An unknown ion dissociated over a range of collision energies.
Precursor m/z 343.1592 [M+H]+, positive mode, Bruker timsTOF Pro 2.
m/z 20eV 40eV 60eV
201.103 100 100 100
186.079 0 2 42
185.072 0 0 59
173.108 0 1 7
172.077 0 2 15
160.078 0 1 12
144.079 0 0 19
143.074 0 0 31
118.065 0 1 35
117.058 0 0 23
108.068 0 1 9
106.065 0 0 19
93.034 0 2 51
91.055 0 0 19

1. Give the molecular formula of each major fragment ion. 201.103 C12H13N2O+; 186.079 C11H10N2O+; 185.072 C11H9N2O+; 172.077 C11H10NO+
2. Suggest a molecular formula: C18H22N4OS
3. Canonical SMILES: Cc1c(CN(C)CCc2nccs2)c(=O)n(-c2ccccc2)n1C
4. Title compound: 1,5-dimethyl-4-({methyl[2-(1,3-thiazol-2-yl)ethyl]amino}methyl)-2-phenyl-2,3-dihydro-1H-pyrazol-3-one
